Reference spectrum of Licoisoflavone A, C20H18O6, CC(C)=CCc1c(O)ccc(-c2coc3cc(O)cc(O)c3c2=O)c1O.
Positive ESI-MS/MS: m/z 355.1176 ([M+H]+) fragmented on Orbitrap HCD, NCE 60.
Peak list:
│ m/e │ Abundance │
│ 147.0441 │ 441 │
│ 153.0182 │ 524 │
│ 191.0340 │ 287 │
│ 217.0497 │ 999 │
│ 243.0654 │ 633 │
│ 245.0445 │ 286 │
│ 271.0602 │ 245 │
│ 299.0551 │ 767 │
